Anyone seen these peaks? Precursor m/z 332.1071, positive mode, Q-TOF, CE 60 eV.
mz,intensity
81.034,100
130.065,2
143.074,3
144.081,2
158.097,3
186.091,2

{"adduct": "[M+H]+", "formula": "C16H17N3O3S", "smiles": "Cc1ccc(N(Cc2ccco2)S(=O)(=O)c2cn(C)cn2)cc1"}
